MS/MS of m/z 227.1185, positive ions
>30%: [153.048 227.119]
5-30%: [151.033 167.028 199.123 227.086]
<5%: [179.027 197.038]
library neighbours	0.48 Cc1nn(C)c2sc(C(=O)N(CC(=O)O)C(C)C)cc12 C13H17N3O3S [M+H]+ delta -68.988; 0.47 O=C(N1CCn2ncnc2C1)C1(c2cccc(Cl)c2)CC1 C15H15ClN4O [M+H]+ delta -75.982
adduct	[M+H-H2O]+
neutral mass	244.1212
candidate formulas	C9H19F3N2S (-1.3 ppm), C6H18ClFN6O (+1.3 ppm), C11H17FN2O3 (-2.2 ppm), C14H16N2O2 (+2.5 ppm), C13H21ClO2 (-5.0 ppm); 7 CHNOPSFCl formulas within 5 ppm
formula	C14H16N2O2
neutral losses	CO (carbon monoxide) to 199.123
groups	carboxylic acid; benzene ring; imidazole
smiles	O=C(O)C1CCCCC1c1nc2ccccc2[nH]1
instrument	Orbitrap ID-X
collision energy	NCE 20
